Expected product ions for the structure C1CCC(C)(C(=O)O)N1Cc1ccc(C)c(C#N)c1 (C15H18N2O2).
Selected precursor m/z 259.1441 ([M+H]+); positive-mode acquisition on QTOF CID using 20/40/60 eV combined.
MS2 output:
#m/z (Th);Intensity (%)
77.0383;20
82.0647;2
84.0804;6
102.0463;2
103.0545;33
128.0708;3
130.0655;100
213.1390;11
259.1446;28
